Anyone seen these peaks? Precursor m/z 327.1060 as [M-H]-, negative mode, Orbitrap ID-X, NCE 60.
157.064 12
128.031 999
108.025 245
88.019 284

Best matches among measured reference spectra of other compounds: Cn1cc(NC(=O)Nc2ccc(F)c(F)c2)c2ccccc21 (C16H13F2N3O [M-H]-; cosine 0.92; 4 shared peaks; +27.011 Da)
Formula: C17H14F2N4O
Which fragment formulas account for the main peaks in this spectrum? 128.031 C6H4F2N-, 108.025 C6H3FN-, 88.019 C6H2N-
Q: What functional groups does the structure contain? urea; benzene ring; pyrazole; aryl fluoride
Report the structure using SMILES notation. Cn1ncc(NC(=O)Nc2ccc(F)cc2F)c1-c1ccccc1
